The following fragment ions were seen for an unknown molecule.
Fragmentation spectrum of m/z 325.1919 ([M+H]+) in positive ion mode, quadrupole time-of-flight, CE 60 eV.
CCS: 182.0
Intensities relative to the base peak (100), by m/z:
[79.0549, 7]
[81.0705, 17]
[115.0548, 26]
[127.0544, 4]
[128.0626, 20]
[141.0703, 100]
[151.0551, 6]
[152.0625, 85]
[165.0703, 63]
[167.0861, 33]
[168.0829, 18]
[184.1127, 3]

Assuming [M+H]+, subtracting the adduct gives 325.1919 - 1.0073 = 324.1846 Da for the neutral.
Of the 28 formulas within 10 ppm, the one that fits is C20H24N2O2 (+2.6 ppm, RDBE 10).
MS2 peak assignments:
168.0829 C12H10N+, loss of C8H15NO2
167.0861 C13H11+, loss of C7H14N2O2
165.0703 C13H9+, loss of C7H16N2O2
152.0625 C12H8+, loss of C8H17N2O2
141.0703 C11H9+, loss of C9H16N2O2
128.0626 C10H8+, loss of C10H17N2O2
81.0705 C6H9+, loss of C14H16N2O2
Structural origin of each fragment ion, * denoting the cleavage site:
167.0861 *C1CC1c1ccc2ccccc2c1
165.0703 *C1CC1c1ccc2ccccc2c1
152.0625 *CC(*)c1ccc2ccccc2c1
141.0703 *C(*)c1ccc2ccccc2c1
Everything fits 3-[(1R,2S)-2-(naphthalen-2-yl)cyclopropyl]-1-(oxepan-4-yl)urea, C20H24N2O2, SMILES C1CC(NC(=O)NC2CC2c2ccc3ccccc3c2)CCCO1.
